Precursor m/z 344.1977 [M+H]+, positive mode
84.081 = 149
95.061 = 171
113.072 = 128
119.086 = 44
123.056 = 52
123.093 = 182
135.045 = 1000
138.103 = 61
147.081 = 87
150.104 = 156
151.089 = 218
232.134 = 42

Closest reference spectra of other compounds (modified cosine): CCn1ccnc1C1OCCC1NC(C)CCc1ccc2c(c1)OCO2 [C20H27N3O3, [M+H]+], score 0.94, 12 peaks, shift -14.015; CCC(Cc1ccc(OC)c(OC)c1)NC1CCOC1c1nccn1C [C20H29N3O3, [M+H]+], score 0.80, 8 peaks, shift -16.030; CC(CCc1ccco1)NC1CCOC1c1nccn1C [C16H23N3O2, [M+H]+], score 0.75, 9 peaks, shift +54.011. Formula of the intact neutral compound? C19H25N3O3. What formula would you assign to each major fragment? 151.089 C8H11N2O+; 135.045 C8H7O2+; 123.093 C7H11N2+. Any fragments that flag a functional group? 135.045 = methylenedioxybenzyl or methoxybenzoyl. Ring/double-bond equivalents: 9. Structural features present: secondary amine; benzene ring; imidazole. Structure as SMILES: CC(CCc1ccc2c(c1)OCO2)NC1CCOC1c1nccn1C. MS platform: Bruker timsTOF Pro 2. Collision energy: 40 eV. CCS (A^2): 174.9.
